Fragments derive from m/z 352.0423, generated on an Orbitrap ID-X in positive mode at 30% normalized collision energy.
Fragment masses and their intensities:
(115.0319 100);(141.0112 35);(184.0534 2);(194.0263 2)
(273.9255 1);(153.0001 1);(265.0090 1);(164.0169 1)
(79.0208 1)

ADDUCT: [M+H]+
FORMULA: C14H13N3O4S2
FRAGMENTS: 141.0112 C5H5N2OS+; 115.0319 C4H7N2S+
CLASS: Benzothiazines
NAME: meloxicam
SMILES: Cc1cnc(NC(=O)C2=C(O)c3ccccc3S(=O)(=O)N2C)s1
